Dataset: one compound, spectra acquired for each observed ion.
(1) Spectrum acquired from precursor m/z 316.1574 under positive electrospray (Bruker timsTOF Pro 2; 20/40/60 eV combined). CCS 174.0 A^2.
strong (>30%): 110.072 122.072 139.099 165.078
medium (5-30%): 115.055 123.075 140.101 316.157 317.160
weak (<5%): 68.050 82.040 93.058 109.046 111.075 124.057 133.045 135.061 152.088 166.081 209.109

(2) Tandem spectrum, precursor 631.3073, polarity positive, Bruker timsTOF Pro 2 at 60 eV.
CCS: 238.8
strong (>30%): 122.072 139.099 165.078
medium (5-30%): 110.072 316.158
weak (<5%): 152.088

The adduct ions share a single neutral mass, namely 315.1501 from 316.1574 as [M+H]+, 315.1500 from 631.3073 as [2M+H]+.
What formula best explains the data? C16H18FN5O. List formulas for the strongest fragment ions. from the [M+H]+ precursor, 165.078 C7H9N4O+, 135.061 C9H8F+, 133.045 C9H6F+, 82.040 C3H4N3+, 68.050 C4H6N+. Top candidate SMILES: O=C(NCc1nnc2n1CCC2)NC1(c2ccccc2F)CC1.
